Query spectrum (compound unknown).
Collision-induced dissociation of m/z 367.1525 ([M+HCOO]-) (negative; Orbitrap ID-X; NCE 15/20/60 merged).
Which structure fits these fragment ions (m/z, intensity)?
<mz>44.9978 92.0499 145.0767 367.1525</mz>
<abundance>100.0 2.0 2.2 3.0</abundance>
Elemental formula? C17H18N6O
What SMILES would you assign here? O=C(NCCc1ccncc1)NCc1cn(-c2ccccc2)nn1
